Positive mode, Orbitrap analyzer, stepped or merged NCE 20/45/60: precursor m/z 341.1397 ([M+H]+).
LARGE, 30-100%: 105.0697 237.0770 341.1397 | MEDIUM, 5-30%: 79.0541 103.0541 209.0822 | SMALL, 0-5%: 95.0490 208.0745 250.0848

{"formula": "C21H16N4O", "smiles": "c1ccc(CCn2c(-c3ccco3)nc3nc4ccccc4nc32)cc1"}
